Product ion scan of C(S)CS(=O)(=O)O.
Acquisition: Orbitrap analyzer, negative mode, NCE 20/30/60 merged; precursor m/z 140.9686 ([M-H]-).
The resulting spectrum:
Dominant (> 30 %)	80.965 [HO3S-]
Intermediate (5–30 %)	79.957 [O3S-],140.969 [C2H5O3S2-]
Minor (≤ 5 %)	138.953
